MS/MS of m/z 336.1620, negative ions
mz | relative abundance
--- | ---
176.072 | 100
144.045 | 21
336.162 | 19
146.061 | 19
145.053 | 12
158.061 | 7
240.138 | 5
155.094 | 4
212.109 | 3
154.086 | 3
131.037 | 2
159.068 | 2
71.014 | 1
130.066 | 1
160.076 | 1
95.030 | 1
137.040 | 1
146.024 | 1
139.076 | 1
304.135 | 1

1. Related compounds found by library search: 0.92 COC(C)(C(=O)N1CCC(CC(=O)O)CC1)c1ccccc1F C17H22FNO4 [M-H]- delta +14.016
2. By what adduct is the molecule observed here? [M-H]-
3. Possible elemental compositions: C18H24FNO4 (+1.0 ppm), C10H23N7O6 (-5.1 ppm), C13H22F3N5O2 (-9.7 ppm); 34 CHNOPSFCl formulas within 10 ppm
4. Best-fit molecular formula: C18H24FNO4
5. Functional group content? carboxylic acid; amide; methoxy; benzene ring; piperidine; aryl fluoride
6. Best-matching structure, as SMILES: COC(C)(C(=O)N1CCC(CCC(=O)O)CC1)c1ccccc1F
7. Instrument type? Bruker timsTOF Pro 2
8. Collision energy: 40 eV
9. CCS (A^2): 182.0
